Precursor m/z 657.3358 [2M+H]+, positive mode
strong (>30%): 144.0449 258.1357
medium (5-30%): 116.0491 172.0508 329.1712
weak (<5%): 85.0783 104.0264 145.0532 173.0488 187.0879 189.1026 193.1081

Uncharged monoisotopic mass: 328.1648. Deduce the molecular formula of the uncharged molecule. C16H20N6O2. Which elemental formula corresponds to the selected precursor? C32H41N12O4+. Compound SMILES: CCNC(=O)N1CCN(C(=O)c2ccc(-n3ccnn3)cc2)CC1. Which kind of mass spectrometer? Bruker timsTOF Pro 2. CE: 60 eV. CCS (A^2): 248.2.
